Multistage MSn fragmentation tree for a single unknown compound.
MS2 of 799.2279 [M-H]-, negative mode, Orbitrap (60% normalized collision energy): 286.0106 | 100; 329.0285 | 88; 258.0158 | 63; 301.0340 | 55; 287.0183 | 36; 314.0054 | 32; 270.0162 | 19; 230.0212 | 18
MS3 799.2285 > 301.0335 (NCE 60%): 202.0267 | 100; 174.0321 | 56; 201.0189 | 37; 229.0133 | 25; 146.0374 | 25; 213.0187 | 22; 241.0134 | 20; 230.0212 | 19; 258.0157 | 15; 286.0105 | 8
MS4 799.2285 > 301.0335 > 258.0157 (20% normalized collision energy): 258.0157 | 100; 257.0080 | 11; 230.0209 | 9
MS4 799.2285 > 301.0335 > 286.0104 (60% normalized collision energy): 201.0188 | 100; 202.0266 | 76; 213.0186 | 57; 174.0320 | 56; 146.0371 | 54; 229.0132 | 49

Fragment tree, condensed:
C35H43O21- -(C20H34O14)-> C15H9O7- -(C2H3O)-> C13H6O6-
C35H43O21- -(C20H34O14)-> C15H9O7- -(CH3)-> C14H6O7-
Question: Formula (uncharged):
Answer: C35H44O21
Question: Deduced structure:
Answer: COc1cc(-c2oc3cc(O)c(OC)c(O)c3c(=O)c2OC2OC(COC3OC(C)C(O)C(O)C3O)C(O)C(O)C2OC2OC(C)C(O)C(O)C2O)ccc1O
